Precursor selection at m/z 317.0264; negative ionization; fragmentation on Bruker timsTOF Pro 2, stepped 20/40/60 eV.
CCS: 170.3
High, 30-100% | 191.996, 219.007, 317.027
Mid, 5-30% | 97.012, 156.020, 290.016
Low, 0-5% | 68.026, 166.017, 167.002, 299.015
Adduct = [M-H]-
Formula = C14H11ClN4OS
Name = N-[5-chloro-2-(1H-1,2,4-triazol-1-yl)phenyl]-5-methylthiophene-2-carboxamide
Smiles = O=C(Nc1cc(Cl)ccc1-n1cncn1)c1ccc(C)s1
